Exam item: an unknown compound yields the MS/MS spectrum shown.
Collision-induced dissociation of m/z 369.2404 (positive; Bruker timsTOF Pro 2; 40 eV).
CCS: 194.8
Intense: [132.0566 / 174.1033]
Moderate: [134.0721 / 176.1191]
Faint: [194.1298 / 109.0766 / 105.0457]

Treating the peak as [M+H]+ leaves a neutral of 369.2404 - 1.0073 = 368.2331 Da.
Mass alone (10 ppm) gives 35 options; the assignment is C20H28N6O, error +1.8 ppm, RDBE 10.
My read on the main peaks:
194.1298 C10H16N3O+, loss of C10H13N3
176.1191 C10H14N3+, loss of C10H15N3O
174.1033 C10H12N3+, loss of C10H17N3O
134.0721 C7H8N3+, loss of C13H21N3O
132.0566 C7H6N3+, loss of C13H23N3O
Correct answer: CCn1cc(C2OCCCC2NCc2cnc3c(cnn3C(C)C)c2)cn1 with formula C20H28N6O
Heads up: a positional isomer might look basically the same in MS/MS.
